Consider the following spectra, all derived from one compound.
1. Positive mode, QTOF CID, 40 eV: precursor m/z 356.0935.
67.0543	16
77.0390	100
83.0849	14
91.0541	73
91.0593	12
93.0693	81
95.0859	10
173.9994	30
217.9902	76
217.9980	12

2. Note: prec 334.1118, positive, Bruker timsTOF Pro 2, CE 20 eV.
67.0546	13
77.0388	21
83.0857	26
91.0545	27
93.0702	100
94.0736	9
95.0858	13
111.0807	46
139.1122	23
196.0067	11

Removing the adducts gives 333.1043 from 356.0935 as [M+Na]+, 333.1045 from 334.1118 as [M+H]+.
Question: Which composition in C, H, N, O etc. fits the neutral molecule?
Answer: C17H19NO4S
Question: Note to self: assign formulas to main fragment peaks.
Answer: from the [M+H]+ precursor, 139.1122 C9H15O+, 111.0807 C7H11O+, 93.0702 C7H9+, 91.0545 C7H7+, 83.0857 C6H11+
Question: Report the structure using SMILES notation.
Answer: c1ccoc1-c1nc(C(=O)OC2CC(OCC)C23CCC3)cs1
